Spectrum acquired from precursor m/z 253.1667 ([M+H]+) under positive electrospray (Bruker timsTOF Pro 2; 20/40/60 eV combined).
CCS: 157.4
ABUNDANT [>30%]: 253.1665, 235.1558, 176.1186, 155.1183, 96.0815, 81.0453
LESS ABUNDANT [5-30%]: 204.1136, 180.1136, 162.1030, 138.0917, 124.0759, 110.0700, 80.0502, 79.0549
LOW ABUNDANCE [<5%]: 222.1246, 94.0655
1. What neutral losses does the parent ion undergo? H2O (water) to 235.1558
2. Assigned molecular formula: C12H20N4O2
3. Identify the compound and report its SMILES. CNC(=O)CC1(O)CCCN(Cc2cc[nH]n2)C1
